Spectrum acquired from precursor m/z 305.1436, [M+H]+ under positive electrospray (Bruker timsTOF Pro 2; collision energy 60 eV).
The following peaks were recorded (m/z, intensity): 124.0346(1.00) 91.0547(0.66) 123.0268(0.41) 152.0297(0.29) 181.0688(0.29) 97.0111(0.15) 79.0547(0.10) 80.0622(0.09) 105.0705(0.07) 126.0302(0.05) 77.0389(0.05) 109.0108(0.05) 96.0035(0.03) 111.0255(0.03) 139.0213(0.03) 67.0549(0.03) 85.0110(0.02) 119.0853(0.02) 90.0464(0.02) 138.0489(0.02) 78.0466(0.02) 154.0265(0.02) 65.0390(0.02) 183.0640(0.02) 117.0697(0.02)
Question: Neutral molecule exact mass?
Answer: 304.1358
Question: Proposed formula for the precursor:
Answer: C15H21N4OS+
Question: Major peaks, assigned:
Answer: 181.0688 C10H13OS+; 124.0346 C7H8S+; 123.0268 C7H7S+
Question: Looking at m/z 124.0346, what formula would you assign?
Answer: C7H8S+
Question: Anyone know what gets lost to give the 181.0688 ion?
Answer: C5H8N4
Question: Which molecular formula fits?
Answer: C15H20N4OS
Question: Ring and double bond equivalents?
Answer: 8
Question: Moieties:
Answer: amide; thiophene
Question: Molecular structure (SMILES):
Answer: CCCc1sc(C(=O)N2CC(n3cncn3)C2)cc1CC
